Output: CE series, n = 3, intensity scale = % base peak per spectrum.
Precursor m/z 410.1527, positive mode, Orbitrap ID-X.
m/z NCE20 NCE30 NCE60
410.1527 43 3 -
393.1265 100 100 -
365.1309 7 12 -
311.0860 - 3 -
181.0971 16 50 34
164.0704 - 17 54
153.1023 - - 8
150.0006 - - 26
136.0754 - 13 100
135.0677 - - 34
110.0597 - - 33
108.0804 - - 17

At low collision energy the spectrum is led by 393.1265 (C22H21N2O3S+); at high energy, 136.0754 (C8H10NO+) takes over.
Question: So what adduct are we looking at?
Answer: [M+H]+
Question: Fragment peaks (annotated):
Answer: 393.1265 C22H21N2O3S+; 365.1309 C21H21N2O2S+; 181.0971 C9H13N2O2+; 164.0704 C9H10NO2+; 150.0006 C7H4NOS+; 136.0754 C8H10NO+; 135.0677 C8H9NO+; 110.0597 C6H8NO+
Question: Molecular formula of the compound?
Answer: C22H23N3O3S
Question: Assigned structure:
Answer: NC(=O)C1CCN(C2CC(=O)N(c3ccccc3Sc3ccccc3)C2=O)CC1
